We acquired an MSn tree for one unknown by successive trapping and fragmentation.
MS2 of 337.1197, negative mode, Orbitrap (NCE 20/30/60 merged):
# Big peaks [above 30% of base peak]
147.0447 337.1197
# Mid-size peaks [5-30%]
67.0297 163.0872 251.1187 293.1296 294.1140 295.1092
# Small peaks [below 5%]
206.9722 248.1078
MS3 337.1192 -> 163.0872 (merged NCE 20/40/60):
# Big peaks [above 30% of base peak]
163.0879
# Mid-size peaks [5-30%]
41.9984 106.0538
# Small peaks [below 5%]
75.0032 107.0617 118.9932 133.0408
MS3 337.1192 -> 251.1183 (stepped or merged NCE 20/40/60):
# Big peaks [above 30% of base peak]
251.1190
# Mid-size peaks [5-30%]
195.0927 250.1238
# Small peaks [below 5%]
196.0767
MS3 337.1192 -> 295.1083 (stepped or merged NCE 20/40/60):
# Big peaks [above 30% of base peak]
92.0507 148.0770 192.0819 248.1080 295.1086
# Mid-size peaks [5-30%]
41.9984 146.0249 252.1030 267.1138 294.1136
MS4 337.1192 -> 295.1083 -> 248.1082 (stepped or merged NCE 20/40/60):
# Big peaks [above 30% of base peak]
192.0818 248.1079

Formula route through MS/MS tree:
C19H17N2O4- -(C10H6O3)-> C9H11N2O-
C19H17N2O4- -(C3H2O3)-> C16H15N2O-
C19H17N2O4- -(C2H2O)-> C17H15N2O3- -(HNO2)-> C17H14NO-
adduct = [M-H]-
formula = C19H18N2O4
smiles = CCC(=O)Nc1ccc(NC(=O)CC2OC(=O)c3ccccc32)cc1
